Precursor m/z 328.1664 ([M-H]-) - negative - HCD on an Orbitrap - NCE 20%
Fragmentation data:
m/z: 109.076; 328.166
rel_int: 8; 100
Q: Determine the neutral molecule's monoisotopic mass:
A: 329.1739
Q: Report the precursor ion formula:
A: C18H22N3O3-
Q: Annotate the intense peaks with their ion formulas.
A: 109.076 C6H9N2-
Q: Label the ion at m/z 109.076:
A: C6H9N2-
Q: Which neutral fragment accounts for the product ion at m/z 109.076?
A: C12H13NO3
Q: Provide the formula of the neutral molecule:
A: C18H23N3O3
Q: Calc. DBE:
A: 9
Q: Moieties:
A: amide; methoxy; benzene ring; pyrazole
Q: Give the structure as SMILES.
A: COc1cc2c(cc1OC)C(NC(=O)c1cc(C(C)C)[nH]n1)CC2
